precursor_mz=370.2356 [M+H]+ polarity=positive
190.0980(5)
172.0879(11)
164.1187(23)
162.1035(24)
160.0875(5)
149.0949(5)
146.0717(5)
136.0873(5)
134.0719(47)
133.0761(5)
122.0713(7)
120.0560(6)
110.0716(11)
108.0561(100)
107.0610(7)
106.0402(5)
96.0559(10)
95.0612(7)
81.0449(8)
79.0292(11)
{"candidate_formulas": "C21H30F3NO (+1.0 ppm), C19H27N7O (+1.7 ppm), C21H33F2NS (-5.0 ppm), C15H33ClFN5O2 (-6.4 ppm), C12H32N7O4P (+8.1 ppm); 34 CHNOPSFCl formulas within 10 ppm", "formula": "C19H27N7O", "groups": "amide, piperidine, pyrazole", "smiles": "Cn1nccc1N1CCCC(NC(=O)C2CCN(c3cnccn3)CC2)C1", "instrument": "Bruker timsTOF Pro 2", "collision_energy": "60 eV", "ccs": "179.3"}
